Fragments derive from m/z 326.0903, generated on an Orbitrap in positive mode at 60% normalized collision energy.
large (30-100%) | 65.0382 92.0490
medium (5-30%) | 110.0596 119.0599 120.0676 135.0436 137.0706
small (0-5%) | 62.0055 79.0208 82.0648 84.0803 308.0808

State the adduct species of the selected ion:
[M+H]+
MolecularFormula:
C15H11F4N3O
Detected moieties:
amide, benzene ring, pyrimidine, trifluoromethyl, aryl fluoride
Report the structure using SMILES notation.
O=C(Nc1ccc(F)c(C(F)(F)F)c1)c1cc(C2CC2)ncn1
